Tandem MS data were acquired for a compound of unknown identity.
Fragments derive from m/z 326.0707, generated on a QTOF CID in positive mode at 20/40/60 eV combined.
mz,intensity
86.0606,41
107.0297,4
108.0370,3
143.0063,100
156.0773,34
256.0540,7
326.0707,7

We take [M+H]+, so the intact neutral weighs 326.0707 - 1.0073 = 325.0634 Da.
79 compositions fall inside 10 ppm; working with C14H13ClFN3O3 (+1.5 ppm; RDBE 9).
Reading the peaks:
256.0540 C12H12ClFNO2+, loss of C2H2N2O
156.0773 C6H10N3O2+, loss of C8H4ClFO
143.0063 C7H5ClF+, loss of C7H9N3O3
107.0297 C7H4F+, loss of C7H10ClN3O3
86.0606 C4H8NO+, loss of C10H6ClFN2O2
Verdict: O=C(Cc1c(F)cccc1Cl)N1CCOCC1c1ncon1 (formula C14H13ClFN3O3).
FYI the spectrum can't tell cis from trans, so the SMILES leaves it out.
